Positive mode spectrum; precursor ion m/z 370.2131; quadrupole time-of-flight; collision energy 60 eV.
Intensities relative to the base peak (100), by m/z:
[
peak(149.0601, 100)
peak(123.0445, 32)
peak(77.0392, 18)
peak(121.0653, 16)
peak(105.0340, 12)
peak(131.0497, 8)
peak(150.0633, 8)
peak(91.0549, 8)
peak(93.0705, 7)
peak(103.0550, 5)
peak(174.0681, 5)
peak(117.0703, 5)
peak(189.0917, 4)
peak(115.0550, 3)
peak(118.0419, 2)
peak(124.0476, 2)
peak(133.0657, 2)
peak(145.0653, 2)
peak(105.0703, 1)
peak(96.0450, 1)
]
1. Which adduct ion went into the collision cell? [M+H]+
2. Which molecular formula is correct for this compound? C21H27N3O3
3. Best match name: {[4-({1-[(2,3-dihydro-1,4-benzodioxin-6-yl)methyl]pyrrolidin-3-yl}oxy)pyridin-2-yl]methyl}dimethylamine
4. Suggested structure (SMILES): CN(C)Cc1cc(OC2CCN(Cc3ccc4c(c3)OCCO4)C2)ccn1
